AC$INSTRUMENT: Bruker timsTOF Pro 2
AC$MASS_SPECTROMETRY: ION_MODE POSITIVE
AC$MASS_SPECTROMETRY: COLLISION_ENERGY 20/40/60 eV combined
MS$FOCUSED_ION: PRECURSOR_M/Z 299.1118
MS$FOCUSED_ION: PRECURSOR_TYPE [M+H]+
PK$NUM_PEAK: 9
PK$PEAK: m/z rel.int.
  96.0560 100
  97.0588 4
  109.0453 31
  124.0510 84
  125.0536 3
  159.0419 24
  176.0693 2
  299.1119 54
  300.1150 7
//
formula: C13H13F3N4O
smiles: Cc1n[nH]c(CC(=O)NC(c2ccccc2)C(F)(F)F)n1
